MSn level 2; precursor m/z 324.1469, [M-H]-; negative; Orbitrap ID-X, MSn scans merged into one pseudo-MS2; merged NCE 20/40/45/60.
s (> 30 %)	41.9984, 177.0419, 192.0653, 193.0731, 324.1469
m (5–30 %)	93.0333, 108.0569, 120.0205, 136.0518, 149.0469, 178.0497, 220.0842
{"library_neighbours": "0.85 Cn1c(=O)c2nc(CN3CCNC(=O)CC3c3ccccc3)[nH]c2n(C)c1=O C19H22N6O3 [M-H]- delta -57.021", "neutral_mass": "325.1539", "candidate_formulas": "C17H19N5O2 (+0.9 ppm), C9H20F5N5O2 (+1.4 ppm), C14H20FN5O3 (-2.6 ppm), C16H24ClN3O2 (-4.7 ppm); 15 CHNOPSFCl formulas within 5 ppm", "formula": "C17H19N5O2", "smiles": "Cn1c(=O)c2[nH]c(CN3CCc4ccccc4C3)nc2n(C)c1=O", "name": "8-(3,4-dihydroisoquinolin-2(1H)-ylmethyl)-1,3-dimethyl-3,9-dihydro-1H-purine-2,6-dione"}
